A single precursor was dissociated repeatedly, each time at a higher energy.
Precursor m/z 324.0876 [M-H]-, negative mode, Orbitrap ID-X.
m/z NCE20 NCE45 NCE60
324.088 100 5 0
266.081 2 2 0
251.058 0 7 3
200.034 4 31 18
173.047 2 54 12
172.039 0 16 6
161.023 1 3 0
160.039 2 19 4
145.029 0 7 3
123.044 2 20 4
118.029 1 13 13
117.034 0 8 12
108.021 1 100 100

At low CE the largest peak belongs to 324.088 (C18H14NO5-); by high CE, 108.021 (C6H4O2-) is largest.
FRAGMENTS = 200.034 C11H6NO3-, 172.039 C10H6NO2-, 160.039 C9H6NO2-, 123.044 C7H7O2-, 118.029 C7H4NO-, 117.034 C8H5O-, 108.021 C6H4O2-
FORMULA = C18H15NO5
SMILES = c1ccc2c(NC(=O)COc3ccc(OC)cc3)cc(=O)oc2c1
